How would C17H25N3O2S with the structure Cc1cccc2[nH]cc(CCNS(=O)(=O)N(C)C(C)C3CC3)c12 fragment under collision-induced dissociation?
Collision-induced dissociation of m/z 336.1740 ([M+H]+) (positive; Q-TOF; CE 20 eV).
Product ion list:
STRONG (> 30 %) | 158.0971 [C11H12N+] 226.1598
MEDIUM (5–30 %) | 144.0814 [C10H10N+] 173.1081 [C11H13N2+] 175.1236 [C11H15N2+] 212.1442 237.0702 [C11H13N2O2S+] 241.1706 243.1867 249.0703 [C12H13N2O2S+] 280.1121 [C13H18N3O2S+] 305.1326 [C16H21N2O2S+] 336.1754 [C17H26N3O2S+]
WEAK (≤ 5 %) | 185.1103 268.1123 [C12H18N3O2S+]
